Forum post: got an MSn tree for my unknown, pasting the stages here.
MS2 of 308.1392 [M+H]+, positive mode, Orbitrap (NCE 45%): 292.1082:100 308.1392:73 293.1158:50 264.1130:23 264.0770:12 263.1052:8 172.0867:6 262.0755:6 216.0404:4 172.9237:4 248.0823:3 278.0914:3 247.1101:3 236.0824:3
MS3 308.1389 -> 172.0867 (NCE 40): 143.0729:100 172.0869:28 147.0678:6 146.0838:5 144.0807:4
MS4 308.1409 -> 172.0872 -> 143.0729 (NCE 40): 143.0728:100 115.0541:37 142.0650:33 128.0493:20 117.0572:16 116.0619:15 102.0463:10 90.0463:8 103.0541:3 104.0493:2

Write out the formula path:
C18H18N3O2+ -(C8H8O2)-> C10H10N3+ -(HN2)-> C10H9N+
What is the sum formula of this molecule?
C18H17N3O2
Q: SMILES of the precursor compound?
Cc1cc(NNC(=O)OCc2ccccc2)c2ccccc2n1
Record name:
benzyl 2-(2-methyl-4-quinolinyl)hydrazinecarboxylate
